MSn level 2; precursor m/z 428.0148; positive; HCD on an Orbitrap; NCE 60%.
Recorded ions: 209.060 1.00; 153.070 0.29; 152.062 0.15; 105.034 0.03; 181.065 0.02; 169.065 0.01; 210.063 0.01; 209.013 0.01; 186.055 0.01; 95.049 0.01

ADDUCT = [M+H]+
FORMULA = C20H14INO2
SMILES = c1ccc2c(c1)C(O)(c1ccccc1)N(c1ccc(I)cc1)C2=O
